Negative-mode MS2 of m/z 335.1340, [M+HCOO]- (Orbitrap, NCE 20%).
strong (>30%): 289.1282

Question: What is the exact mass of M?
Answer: 290.1354
Question: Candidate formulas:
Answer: C12H17F3N4O (+1.2 ppm), C10H22N6S2 (+3.7 ppm), C10H22F3N2O2P (-4.5 ppm); 10 CHNOPSFCl formulas within 5 ppm
Question: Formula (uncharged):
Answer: C12H17F3N4O
Question: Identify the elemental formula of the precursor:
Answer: C13H18F3N4O3-
Question: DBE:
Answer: 5
Question: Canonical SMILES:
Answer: Cc1ncc(C(=O)NC2CCN(CC(F)(F)F)CC2)[nH]1
